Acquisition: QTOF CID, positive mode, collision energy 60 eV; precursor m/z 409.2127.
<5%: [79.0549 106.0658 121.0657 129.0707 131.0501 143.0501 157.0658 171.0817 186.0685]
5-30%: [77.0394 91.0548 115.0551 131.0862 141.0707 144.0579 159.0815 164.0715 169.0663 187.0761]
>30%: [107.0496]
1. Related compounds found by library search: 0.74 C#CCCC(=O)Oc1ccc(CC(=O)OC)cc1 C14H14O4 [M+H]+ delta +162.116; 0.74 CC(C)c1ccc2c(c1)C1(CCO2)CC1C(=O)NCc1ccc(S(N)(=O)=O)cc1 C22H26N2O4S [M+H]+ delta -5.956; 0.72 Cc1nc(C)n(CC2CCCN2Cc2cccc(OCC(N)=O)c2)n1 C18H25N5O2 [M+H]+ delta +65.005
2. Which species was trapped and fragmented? [M+H]+
3. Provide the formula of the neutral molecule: C24H28N2O4
4. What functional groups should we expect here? amide; benzene ring
5. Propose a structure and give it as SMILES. CC(C)c1ccc2c(c1)C1(CCO2)CC1C(=O)NCc1cccc(OCC(N)=O)c1
